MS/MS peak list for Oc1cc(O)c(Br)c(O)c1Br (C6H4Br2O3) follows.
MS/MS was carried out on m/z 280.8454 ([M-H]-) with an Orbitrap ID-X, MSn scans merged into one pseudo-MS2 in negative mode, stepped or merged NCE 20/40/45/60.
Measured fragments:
**High, > 30 %** 78.9184 [Br-]; 280.8442 [C6H3Br2O3-]
**Mid, 5–30 %** 49.0081; 92.9979 [C5HO2-]; 120.9925 [C6HO3-]; 172.9241 [C5H2BrO2-]; 200.9190 [C6H2BrO3-]
**Low, ≤ 5 %** 65.0030
